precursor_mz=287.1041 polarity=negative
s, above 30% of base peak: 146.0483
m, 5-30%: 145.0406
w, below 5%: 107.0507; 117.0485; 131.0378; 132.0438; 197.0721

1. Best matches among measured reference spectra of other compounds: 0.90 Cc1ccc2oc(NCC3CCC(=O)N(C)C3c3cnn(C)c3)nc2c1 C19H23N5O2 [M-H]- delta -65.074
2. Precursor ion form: [M-H]-
3. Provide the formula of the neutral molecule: C15H16N2O4
4. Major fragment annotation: 146.0483 C8H6N2O-; 145.0406 C8H5N2O-; 132.0438 C8H6NO-
5. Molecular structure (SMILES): Cc1cccc2nc(N3CC4COCC4(C(=O)O)C3)oc12
6. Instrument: Bruker timsTOF Pro 2
7. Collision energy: 60 eV
8. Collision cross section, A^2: 173.9
